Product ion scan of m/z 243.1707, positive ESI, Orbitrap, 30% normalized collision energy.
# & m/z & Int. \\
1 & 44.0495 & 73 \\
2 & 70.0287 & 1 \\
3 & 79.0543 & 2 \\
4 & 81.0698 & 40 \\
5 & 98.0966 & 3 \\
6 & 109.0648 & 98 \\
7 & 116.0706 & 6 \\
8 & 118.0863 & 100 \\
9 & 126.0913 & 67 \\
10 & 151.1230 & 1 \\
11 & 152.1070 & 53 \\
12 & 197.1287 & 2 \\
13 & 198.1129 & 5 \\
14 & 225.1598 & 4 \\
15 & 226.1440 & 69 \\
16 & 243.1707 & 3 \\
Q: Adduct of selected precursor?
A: [M+H]+
Q: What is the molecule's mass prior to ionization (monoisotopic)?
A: 242.1630
Q: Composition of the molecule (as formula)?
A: C12H22N2O3
Q: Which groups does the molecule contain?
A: ester, amide, primary amine
Q: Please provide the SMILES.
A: CCOC(=O)C(C)NC(=O)C1CCCC1CN
